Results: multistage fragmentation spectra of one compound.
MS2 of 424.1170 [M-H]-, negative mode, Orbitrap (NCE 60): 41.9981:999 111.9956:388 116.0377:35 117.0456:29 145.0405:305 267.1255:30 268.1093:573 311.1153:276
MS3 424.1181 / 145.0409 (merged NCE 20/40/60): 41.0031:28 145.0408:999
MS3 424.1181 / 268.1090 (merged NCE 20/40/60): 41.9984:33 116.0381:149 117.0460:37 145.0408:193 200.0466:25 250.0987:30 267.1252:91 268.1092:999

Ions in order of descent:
C21H19ClN5O3-, minus C13H14ClN3O2 gives C8H5N2O-
C21H19ClN5O3-, minus C6H5ClN2O gives C15H14N3O2-
What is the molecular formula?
C21H20ClN5O3
Best-matching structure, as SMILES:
c1(Cl)cnccc1C(=O)NCC1CCCN(C(=O)c2n[nH]c3ccccc3c2=O)C1
